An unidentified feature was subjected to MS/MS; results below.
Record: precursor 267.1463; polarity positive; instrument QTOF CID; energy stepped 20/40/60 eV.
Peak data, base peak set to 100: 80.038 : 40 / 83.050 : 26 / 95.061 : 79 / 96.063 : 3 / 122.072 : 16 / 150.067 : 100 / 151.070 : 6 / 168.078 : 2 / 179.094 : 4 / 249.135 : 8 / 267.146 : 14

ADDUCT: [M+H]+
FORMULA: C12H18N4O3
SMILES: CN(C)c1cnc(C(=O)NCC2(O)CCOC2)cn1
